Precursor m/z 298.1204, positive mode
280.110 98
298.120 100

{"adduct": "[M+H]+", "formula": "C15H20ClNO3", "neutral_losses": "H2O (water) to 280.110", "smiles": "O=C(O)CC1CCN(CC(O)c2cccc(Cl)c2)CC1", "instrument": "Orbitrap ID-X", "collision_energy": "20% (normalized)"}
